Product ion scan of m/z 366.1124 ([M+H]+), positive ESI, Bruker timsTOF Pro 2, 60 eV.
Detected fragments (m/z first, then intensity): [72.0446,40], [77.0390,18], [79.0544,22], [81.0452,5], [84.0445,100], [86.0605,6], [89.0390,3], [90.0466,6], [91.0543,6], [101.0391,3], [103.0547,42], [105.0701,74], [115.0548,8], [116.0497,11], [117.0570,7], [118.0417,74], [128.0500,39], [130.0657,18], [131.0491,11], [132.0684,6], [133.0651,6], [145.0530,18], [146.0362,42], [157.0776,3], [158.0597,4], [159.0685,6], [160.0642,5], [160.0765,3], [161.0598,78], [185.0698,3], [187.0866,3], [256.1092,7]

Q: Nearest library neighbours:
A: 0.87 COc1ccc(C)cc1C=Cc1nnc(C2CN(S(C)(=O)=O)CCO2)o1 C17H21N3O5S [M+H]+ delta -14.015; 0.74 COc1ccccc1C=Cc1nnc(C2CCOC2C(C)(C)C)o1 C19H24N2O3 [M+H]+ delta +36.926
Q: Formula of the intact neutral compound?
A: C16H19N3O5S
Q: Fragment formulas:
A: 105.0701 C8H9+; 103.0547 C8H7+; 84.0445 C4H6NO+
Q: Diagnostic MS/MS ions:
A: 91.0543 = benzyl/tropylium, 77.0390 = phenyl
Q: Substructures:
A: methoxy; sulfonamide; benzene ring; morpholine
Q: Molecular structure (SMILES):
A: COc1ccccc1C=Cc1nnc(C2CN(S(C)(=O)=O)CCO2)o1
